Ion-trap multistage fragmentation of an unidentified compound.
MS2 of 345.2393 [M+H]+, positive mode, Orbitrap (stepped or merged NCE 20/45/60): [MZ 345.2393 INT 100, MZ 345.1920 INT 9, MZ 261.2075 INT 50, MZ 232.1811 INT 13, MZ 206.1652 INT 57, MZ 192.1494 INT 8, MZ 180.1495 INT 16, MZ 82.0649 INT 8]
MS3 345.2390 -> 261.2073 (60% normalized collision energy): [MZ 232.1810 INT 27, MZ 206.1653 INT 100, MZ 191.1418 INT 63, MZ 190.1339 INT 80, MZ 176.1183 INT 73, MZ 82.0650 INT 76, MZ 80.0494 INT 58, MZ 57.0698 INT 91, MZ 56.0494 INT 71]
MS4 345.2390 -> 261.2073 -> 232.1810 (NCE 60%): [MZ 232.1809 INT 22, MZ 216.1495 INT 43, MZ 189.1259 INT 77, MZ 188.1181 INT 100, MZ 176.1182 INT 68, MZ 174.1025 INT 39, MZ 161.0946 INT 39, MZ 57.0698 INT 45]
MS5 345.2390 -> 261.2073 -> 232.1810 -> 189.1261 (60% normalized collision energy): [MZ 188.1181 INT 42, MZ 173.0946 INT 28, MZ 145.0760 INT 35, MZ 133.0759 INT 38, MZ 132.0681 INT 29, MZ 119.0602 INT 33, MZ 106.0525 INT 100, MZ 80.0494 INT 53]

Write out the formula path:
C18H29N6O+ -(C3H4N2O)-> C15H25N4+ -(CH3N)-> C14H22N3+ -(C3H7)-> C11H15N3+
{"formula": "C18H28N6O", "smiles": "CCc1cc(N2CCN(Cc3nnc(C)o3)CC2)nc(C(C)(C)C)n1"}
